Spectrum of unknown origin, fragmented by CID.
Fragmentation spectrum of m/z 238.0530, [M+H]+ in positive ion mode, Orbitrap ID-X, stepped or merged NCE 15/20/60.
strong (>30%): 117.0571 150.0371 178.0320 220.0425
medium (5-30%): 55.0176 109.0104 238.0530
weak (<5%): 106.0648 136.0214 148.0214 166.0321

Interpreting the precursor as [M+H]+ gives M = 238.0530 - 1.0073, i.e. 237.0457 Da.
At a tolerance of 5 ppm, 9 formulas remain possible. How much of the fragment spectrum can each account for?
C11H11NO3S -1.0 ppm, 100%
C5H10F3NO6 -1.3 ppm, 53%
C9H5F2N5O -2.1 ppm, 55%
C11H9ClFN3 -5.0 ppm, 20%
Second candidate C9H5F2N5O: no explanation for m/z 178.0320. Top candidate C11H11NO3S: C9H8NOS+.
Selected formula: C11H11NO3S (error -1.0 ppm, RDBE 7).
The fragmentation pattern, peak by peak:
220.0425 C11H10NO2S+, loss of water (H2O)
178.0320 C9H8NOS+, loss of acetic acid (C2H4O2)
166.0321 C8H8NOS+, loss of C3H4O2
150.0371 C8H8NS+, loss of C3H4O3
117.0571 C8H7N+, loss of C3H5O3S
109.0104 C6H5S+, loss of C5H7NO3
55.0176 C3H3O+, loss of C8H9NO2S
Output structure O=C(O)CCN1C(=O)CSc2ccccc21, formula C11H11NO3S.
Exact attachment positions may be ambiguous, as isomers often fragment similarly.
